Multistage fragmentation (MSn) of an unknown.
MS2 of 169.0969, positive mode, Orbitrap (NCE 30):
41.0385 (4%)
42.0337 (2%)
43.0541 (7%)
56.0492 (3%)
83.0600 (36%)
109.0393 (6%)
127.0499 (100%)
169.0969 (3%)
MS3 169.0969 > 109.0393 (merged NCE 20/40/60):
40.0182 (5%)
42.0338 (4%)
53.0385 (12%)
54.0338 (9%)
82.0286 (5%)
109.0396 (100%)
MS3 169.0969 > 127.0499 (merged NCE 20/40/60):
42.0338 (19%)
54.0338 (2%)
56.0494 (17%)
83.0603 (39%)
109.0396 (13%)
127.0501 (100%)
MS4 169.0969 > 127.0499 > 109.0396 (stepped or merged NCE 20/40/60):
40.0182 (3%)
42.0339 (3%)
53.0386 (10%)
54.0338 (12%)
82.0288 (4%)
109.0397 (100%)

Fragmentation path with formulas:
C8H13N2O2+ -(C3H8O)-> C5H5N2O+
C8H13N2O2+ -(C3H6)-> C5H7N2O2+ -(H2O)-> C5H5N2O+
Ionized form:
[M+H]+
What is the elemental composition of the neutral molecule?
C8H12N2O2
Assigned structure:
Cc1c(C(=O)O)cnn1C(C)C
